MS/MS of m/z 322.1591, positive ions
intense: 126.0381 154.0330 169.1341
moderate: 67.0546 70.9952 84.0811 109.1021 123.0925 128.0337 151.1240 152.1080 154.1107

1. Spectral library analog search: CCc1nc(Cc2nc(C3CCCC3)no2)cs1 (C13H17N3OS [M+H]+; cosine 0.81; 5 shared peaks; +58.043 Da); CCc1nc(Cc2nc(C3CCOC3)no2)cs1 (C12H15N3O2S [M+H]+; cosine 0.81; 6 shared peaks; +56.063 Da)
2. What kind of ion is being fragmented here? [M+H]+
3. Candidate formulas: C16H23N3O2S (+2.3 ppm), C9H23F3N5O2P (-7.2 ppm), C17H24NO3P (+7.6 ppm), C11H21F2N7S (-9.0 ppm); 34 CHNOPSFCl formulas within 10 ppm
4. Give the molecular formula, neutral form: C16H23N3O2S
5. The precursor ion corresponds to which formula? C16H24N3O2S+
6. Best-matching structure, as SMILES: CCc1nc(Cc2nc(C3CCOC3C(C)(C)C)no2)cs1
7. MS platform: Bruker timsTOF Pro 2
8. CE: 40 eV
9. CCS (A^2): 177.3
